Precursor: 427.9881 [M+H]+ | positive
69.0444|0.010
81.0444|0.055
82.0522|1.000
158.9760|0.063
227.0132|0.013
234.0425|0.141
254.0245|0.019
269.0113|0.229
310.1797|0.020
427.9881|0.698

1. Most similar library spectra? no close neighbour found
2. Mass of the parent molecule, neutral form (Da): 426.9813
3. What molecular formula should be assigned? C18H13Cl4N3O
4. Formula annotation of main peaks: 269.0113 C11H9Cl2N3O+, 234.0425 C11H9ClN3O+, 158.9760 C7H5Cl2+, 82.0522 C4H6N2+, 81.0444 C4H5N2+
5. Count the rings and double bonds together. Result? 12
6. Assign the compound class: Halobenzenes
7. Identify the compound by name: oxiconazole
8. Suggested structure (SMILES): Clc1ccc(CON=C(Cn2ccnc2)c2ccc(Cl)cc2Cl)c(Cl)c1
9. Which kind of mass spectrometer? Orbitrap ID-X
10. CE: NCE 20
